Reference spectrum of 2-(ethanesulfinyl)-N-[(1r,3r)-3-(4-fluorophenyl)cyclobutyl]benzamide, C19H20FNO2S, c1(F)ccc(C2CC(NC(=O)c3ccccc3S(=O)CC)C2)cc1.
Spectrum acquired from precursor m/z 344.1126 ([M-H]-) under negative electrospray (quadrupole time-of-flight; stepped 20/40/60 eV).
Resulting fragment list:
ms2 <- data.frame(mz_array = c(96.0042, 119.0496, 123.9982, 144.0450, 146.0610, 148.0225, 148.9938, 150.0017, 176.0177, 193.0204, 268.1152, 283.0480, 298.0718, 315.0749, 316.0818, 344.1129),
  intensity_array = c(2, 4, 6, 2, 21, 8, 6, 19, 21, 10, 33, 7, 100, 30, 26, 14))
